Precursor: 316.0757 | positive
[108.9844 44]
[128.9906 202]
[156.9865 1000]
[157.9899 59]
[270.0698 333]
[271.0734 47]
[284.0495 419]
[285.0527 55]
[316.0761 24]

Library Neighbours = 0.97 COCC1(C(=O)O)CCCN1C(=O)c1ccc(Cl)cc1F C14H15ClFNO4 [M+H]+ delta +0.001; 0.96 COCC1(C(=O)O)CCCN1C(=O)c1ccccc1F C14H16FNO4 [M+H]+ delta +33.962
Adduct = [M+H]+
Formula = C14H15ClFNO4
Neutral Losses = CH4O (methanol) to 284.0495; CH2O2 (formic acid (or H2O + CO)) to 270.0698
Smiles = COCC1(C(=O)O)CCCN1C(=O)c1c(F)cccc1Cl
Instrument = Bruker timsTOF Pro 2
Collision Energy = 20/40/60 eV combined
Ccs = 159.6
